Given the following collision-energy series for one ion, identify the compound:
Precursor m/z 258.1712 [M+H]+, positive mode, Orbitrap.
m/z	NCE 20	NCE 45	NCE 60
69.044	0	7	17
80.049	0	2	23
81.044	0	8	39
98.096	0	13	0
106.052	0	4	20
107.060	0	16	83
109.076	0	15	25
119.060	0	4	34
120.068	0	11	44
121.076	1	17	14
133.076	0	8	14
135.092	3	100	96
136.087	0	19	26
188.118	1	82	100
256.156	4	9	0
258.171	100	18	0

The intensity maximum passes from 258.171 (C14H20N5+) at low energy to 188.118 (C11H14N3+) at high energy.
1. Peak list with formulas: 188.118 C11H14N3+, 136.087 C7H10N3+, 135.092 C8H11N2+, 133.076 C8H9N2+, 121.076 C7H9N2+, 120.068 C7H8N2+, 119.060 C7H7N2+, 109.076 C6H9N2+
2. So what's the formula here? C14H19N5
3. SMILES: Cc1cnc(C)c(N2CCC(c3ncc[nH]3)CC2)n1
